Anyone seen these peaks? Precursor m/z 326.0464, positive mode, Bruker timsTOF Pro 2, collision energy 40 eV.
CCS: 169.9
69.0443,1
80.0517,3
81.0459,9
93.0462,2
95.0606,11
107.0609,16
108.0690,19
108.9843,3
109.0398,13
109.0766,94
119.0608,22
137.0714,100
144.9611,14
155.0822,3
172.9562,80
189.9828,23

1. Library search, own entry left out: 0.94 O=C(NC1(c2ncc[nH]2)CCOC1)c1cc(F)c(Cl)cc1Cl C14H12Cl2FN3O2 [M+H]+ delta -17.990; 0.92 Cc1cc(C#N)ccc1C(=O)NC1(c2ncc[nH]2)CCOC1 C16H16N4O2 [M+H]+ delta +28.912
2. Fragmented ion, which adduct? [M+H]+
3. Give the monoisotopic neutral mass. 325.0385
4. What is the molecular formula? C14H13Cl2N3O2
5. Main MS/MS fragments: 189.9828 C7H6Cl2NO+; 172.9562 C7H3Cl2O+; 144.9611 C6H3Cl2+; 137.0714 C7H9N2O+; 119.0608 C7H7N2+; 109.0766 C6H9N2+; 108.0690 C6H8N2+; 107.0609 C6H7N2+
6. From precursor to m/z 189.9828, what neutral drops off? C7H8N2O
7. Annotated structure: O=C(NC1(c2ncc[nH]2)CCOC1)c1cccc(Cl)c1Cl
